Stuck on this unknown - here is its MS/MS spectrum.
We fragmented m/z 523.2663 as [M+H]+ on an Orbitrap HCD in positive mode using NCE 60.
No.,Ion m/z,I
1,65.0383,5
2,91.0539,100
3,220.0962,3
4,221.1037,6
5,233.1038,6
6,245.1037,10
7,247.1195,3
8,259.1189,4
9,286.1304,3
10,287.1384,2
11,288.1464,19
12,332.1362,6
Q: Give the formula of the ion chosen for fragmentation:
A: C27H35N6O5+
Q: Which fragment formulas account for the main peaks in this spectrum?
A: 288.1464 C14H18N5O2+, 245.1037 C12H13N4O2+, 91.0539 C7H7+
Q: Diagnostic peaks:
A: 91.0539 = benzyl/tropylium
Q: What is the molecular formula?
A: C27H34N6O5
Q: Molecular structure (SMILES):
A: COc1cc2nc(N3CCN(C(=O)OCc4ccccc4)C(C(=O)NC(C)(C)C)C3)nc(N)c2cc1OC
